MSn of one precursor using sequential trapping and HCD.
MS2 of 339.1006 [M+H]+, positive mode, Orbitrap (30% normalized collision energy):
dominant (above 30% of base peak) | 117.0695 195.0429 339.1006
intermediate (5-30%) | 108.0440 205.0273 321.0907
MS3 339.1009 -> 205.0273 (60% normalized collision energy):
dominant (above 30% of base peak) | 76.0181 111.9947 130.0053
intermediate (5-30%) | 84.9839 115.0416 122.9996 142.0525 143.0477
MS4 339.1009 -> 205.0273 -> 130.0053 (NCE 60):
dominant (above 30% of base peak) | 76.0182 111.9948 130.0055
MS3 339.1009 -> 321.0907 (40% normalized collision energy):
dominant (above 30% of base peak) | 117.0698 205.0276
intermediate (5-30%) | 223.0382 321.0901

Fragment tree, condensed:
C18H16ClN4O+ -(C9H10O)-> C9H6ClN4+
C18H16ClN4O+ -(H2O)-> C18H14ClN4+
Elemental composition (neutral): C18H15ClN4O
Please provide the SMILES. c1ccc2c(c1)CCC2C(=O)Nc1ccn(-c2ncccc2Cl)n1
